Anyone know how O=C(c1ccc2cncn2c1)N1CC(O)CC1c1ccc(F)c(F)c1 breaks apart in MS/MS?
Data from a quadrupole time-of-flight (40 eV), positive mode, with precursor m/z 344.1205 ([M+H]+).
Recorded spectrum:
strong (>30%): 92.050 119.061 147.056 198.074 204.078 344.121
medium (5-30%): 106.066 118.053 177.067 180.063 204.062 271.105
Collision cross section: 175.6
